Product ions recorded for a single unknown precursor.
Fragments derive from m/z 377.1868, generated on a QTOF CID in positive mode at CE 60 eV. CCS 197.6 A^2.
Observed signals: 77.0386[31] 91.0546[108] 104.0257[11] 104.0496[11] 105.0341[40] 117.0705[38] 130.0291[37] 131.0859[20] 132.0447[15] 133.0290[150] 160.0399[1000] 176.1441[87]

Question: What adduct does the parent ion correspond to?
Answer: [M+H]+
Question: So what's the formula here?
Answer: C23H24N2O3
Question: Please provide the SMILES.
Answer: O=C(CCN1C(=O)c2ccccc2C1=O)N1CCC(Cc2ccccc2)CC1
Question: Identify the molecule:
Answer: 2-[3-(4-benzylpiperidin-1-yl)-3-oxopropyl]-2,3-dihydro-1H-isoindole-1,3-dione
